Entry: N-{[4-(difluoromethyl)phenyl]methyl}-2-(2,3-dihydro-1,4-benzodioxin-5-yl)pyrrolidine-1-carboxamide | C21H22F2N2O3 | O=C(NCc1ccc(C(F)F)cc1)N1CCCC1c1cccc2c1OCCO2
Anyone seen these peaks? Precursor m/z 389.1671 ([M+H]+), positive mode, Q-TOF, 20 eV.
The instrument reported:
> 30 %: 206.118 / 389.168
5–30 %: 70.066 / 189.092 / 232.097 / 253.116
≤ 5 %: 158.078 / 163.041
